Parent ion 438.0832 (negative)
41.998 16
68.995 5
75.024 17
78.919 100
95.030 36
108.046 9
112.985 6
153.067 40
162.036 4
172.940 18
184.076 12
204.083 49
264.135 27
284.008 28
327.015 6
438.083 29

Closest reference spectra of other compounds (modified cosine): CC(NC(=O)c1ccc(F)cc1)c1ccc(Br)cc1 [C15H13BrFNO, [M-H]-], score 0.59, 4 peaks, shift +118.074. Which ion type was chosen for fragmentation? [M-H]-. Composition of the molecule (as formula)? C19H23BrFN3O3. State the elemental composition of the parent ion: C19H22BrFN3O3-. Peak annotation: 204.083 C12H11FNO-; 153.067 C7H9N2O2-; 78.919 Br-. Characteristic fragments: 78.919 = bromide; 41.998 = cyanate. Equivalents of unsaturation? 9. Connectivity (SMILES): CC1CCNC(=O)C1NC(=O)C1CCCCN1C(=O)c1ccc(Br)c(F)c1. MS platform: Orbitrap ID-X, MSn scans merged into one pseudo-MS2. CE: NCE 20/30/40/60 merged.
